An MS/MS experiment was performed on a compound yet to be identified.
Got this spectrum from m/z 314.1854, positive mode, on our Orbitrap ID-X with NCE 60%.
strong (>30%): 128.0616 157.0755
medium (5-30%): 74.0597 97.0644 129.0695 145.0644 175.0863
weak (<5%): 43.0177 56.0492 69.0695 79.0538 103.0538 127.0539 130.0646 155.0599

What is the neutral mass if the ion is [M+H]+? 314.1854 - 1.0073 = 313.1781 Da.
A 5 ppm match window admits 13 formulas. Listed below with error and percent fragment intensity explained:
C8H21F2N9O2 -1.6 ppm, 77%
C18H23N3O2 -2.9 ppm, 100%
C9H25FN7O2P -3.2 ppm, 82%
C18H23N3O2 explains the most fragment signal, so it is taken as the formula (-2.9 ppm, 9 rings plus double bonds).
Product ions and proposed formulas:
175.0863 C10H11N2O+, loss of C8H13NO
157.0755 C10H9N2+, loss of C8H15NO2
155.0599 C10H7N2+, loss of C8H17NO2
97.0644 C6H9O+, loss of C12H15N3O
74.0597 C3H8NO+, loss of C15H16N2O
Interpreted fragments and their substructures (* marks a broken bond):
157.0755 *Cc1cc(-c2ccccc2)n[nH]1
155.0599 *Cc1cc(-c2ccccc2)n[nH]1
97.0644 *CC1(*)CCCOC1
These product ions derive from c1ccc(-c2cc(CN3CCOC4(CCCOC4)C3)[nH]n2)cc1, molecular formula C18H23N3O2.
